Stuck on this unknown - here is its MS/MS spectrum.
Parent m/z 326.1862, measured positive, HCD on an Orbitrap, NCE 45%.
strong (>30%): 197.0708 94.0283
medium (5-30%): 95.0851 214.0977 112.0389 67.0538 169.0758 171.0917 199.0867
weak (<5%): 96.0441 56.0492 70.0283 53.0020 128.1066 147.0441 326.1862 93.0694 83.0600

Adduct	[M+H]+
Formula	C19H23N3O2
Smiles	O=C(NC1CCC(CO)CC1)c1cnc(-c2ccccc2)nc1C
